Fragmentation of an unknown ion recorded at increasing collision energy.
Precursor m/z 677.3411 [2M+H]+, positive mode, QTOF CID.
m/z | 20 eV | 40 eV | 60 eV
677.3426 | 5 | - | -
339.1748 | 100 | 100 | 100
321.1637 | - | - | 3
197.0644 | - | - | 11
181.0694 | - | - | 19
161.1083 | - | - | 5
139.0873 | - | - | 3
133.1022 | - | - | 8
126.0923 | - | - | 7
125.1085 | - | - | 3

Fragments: 197.0644 C10H13O2S+, 181.0694 C10H13OS+
Formula: C17H26N2O3S
Smiles: CN1CCC(CNS(=O)(=O)c2ccc(C(C)(C)C)cc2)CC1=O
